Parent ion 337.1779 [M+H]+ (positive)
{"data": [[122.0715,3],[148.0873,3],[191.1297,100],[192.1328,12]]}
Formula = C18H20N6O
Smiles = CC(c1nc(-c2ccccc2)no1)N1CCN(c2ncccn2)CC1
Instrument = Bruker timsTOF Pro 2
Collision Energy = 20 eV
Ccs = 185.0
